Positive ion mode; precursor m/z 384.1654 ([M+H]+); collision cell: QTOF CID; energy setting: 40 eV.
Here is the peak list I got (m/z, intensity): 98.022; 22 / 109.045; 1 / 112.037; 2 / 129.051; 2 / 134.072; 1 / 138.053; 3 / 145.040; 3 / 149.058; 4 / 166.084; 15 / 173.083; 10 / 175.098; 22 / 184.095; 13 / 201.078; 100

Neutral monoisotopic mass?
383.1569
What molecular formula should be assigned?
C17H20F3N5O2
Substructures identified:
urea, benzene ring, trifluoromethyl
Propose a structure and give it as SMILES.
Cn1cnc(-c2ccc(NC(=O)NC(CC3CCCO3)C(F)(F)F)cc2)n1
